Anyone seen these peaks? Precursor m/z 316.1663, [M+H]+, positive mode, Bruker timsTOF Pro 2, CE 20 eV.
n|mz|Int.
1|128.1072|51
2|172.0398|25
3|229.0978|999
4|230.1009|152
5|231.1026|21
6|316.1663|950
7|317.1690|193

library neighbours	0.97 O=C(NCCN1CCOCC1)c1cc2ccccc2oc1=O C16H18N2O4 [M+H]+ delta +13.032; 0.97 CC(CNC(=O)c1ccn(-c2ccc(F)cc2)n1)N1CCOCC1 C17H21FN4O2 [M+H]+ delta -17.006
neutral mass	315.1583
formula	C17H21N3O3
precursor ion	C17H22N3O3+
smiles	CC(CN1CCOCC1)NC(=O)c1ocnc1-c1ccccc1
